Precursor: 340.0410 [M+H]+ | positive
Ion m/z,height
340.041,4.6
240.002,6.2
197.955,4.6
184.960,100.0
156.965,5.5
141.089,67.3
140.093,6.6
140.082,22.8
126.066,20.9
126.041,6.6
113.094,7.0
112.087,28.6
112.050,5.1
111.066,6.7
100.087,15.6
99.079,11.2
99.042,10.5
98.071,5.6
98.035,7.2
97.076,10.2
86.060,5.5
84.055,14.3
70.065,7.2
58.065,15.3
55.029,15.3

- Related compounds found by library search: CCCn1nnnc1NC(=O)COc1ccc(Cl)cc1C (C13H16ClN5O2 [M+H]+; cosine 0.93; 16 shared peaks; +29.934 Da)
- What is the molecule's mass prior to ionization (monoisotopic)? 339.0331
- Molecular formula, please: C12H14BrN5O2
- Please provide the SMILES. CCCn1nnnc1NC(=O)COc1ccc(Br)cc1
- What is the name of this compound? 2-(4-bromophenoxy)-N-(1-propyl-1H-tetraazol-5-yl)acetamide
- MS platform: Orbitrap ID-X
- Energy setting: NCE 30%
